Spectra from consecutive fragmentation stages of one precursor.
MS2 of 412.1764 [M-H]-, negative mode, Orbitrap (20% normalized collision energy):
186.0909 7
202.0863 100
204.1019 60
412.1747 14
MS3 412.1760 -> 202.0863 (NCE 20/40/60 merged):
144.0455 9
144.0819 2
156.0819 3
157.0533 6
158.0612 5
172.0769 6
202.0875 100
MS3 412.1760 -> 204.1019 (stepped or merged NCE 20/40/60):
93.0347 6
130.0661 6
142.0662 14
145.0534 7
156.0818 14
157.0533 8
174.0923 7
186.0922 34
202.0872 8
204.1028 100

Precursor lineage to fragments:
C23H26NO6- -(C11H14O4)-> C12H12NO2-
C23H26NO6- -(C11H12O4)-> C12H14NO2-
- Determine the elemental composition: C23H27NO6
- SMILES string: COc1ccccc1C1(C(=O)NCCC(O)c2ccc3c(c2)OCO3)CCOCC1
